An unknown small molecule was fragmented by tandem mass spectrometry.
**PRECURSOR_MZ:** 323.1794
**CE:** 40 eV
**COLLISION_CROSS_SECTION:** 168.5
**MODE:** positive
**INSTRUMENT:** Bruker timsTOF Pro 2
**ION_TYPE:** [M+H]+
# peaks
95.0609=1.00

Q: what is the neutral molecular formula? C15H20F2N6. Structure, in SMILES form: CN(CC1CC(F)CN1Cc1cnn(C)c1)c1ncc(F)cn1.
